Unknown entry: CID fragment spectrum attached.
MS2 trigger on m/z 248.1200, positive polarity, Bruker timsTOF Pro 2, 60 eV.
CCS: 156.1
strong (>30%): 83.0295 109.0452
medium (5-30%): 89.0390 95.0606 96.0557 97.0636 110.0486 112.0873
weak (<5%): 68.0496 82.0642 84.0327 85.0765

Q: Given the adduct [M+H]+, what is the neutral mass? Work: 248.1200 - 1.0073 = 247.1127 Da.
Mass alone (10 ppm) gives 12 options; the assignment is C13H14FN3O, error +2.6 ppm, RDBE 8.
Proposed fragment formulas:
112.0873 C5H10N3+, loss of C8H5FO
109.0452 C7H6F+, loss of C6H9N3O; fluorobenzyl
96.0557 C4H6N3+, loss of C9H9FO
95.0606 C5H7N2+, loss of C8H8FNO
89.0390 C7H5+, loss of C6H10FN3O
Identified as N-(3,4-dimethyl-1H-pyrazol-5-yl)-2-(3-fluorophenyl)acetamide (C13H14FN3O); SMILES: Cc1n[nH]c(NC(=O)Cc2cccc(F)c2)c1C
